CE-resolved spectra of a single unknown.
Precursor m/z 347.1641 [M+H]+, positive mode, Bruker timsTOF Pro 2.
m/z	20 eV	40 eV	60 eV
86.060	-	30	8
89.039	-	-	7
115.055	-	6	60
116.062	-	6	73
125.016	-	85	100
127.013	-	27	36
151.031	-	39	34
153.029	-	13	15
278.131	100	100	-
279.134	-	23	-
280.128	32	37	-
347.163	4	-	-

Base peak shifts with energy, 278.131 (C16H21ClNO+) first, then 125.016 (C7H6Cl+) at the top of the ramp.
1. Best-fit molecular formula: C18H23ClN4O
2. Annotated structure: O=C(CCCn1cncn1)N1CCCCCC1c1ccc(Cl)cc1
